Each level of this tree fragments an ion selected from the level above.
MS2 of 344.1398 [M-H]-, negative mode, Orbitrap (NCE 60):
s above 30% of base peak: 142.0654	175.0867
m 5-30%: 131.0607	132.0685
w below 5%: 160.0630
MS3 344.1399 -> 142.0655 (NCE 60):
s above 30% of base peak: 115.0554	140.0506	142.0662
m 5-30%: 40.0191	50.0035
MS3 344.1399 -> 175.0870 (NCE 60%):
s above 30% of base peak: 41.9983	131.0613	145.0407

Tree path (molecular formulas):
C21H18N3O2- -(C11H10N2O2)-> C10H8N-
C21H18N3O2- -(C11H7NO)-> C10H11N2O-
Q: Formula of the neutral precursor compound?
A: C21H19N3O2
Q: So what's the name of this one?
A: 1-(1-acetyl-2,3-dihydroindol-5-yl)-3-naphthalen-1-ylurea
Q: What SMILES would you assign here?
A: CC(=O)N1CCc2cc(NC(=O)Nc3cccc4ccccc34)ccc21
